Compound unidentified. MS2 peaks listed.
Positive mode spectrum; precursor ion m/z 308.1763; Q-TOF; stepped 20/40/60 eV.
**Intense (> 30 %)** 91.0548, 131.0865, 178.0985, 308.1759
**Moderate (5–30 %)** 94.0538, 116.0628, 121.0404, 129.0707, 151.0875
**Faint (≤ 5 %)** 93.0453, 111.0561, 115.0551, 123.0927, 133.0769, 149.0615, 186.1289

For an [M+H]+ ion, the uncharged species has mass 308.1763 - 1.0073 = 307.1690 Da.
Note: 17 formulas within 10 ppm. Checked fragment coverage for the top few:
C19H21N3O +1.8 ppm, 93%
C16H22FN3O2 -1.9 ppm, 93%
C9H19F2N9O +3.1 ppm, 52%
C16H25N3OS -9.1 ppm, 93%
Candidate C19H21N3O preferred (+1.8 ppm, RDBE 11); candidates such as C16H22FN3O2 achieve the same coverage only with more heteroatom kinds.
Product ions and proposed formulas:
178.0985 C9H12N3O+, loss of C10H10
131.0865 C10H11+, loss of C9H11N3O
129.0707 C10H9+, loss of C9H13N3O
121.0404 C6H5N2O+, loss of C13H17N
116.0628 C9H8+, loss of C10H14N3O
115.0551 C9H7+, loss of C10H15N3O
94.0538 C5H6N2+, loss of C14H16NO
93.0453 C5H5N2+, loss of C14H17NO
91.0548 C7H7+, loss of C12H15N3O; benzyl/tropylium
Fragment-to-structure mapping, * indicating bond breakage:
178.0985 *N(C(=O)Cc1cncnc1)C1CC1
131.0865 *C1CCCc2ccccc21
129.0707 *C1CCCc2ccccc21
121.0404 *C(=O)Cc1cncnc1
All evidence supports C19H21N3O with the connectivity O=C(Cc1cncnc1)N(C1CC1)C1CCCc2ccccc21.
